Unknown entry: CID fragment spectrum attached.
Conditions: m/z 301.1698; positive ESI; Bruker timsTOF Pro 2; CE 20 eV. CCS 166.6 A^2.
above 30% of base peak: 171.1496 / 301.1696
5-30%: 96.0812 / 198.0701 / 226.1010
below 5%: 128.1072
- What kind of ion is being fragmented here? [M+H]+
- Ion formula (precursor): C13H25N4O2S+
- Assigned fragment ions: 226.1010 C10H16N3OS+; 198.0701 C8H12N3OS+; 171.1496 C9H19N2O+
- The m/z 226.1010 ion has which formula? C10H16N3OS+
- Single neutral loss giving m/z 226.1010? C3H9NO
- What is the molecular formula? C13H24N4O2S
- Compute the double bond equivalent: 4
- Which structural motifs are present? alcohol, tertiary amine, pyrrolidine
- SMILES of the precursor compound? CCOc1nnc(CN2CCC(N(C)CCO)C2C)s1
